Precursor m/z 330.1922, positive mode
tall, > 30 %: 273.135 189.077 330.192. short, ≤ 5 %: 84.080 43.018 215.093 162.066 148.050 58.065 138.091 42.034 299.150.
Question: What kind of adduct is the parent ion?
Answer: [M+H]+
Question: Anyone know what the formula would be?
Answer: C17H23N5O2
Question: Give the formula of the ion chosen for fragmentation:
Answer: C17H24N5O2+
Question: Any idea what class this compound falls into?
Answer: Diazinanes / Piperazines
Question: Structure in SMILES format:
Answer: CN1CCN(c2ncc3c(=O)n(CC4CCCO4)ccc3n2)CC1
Question: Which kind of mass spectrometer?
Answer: Orbitrap ID-X
Question: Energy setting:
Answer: NCE 20/30/60 merged
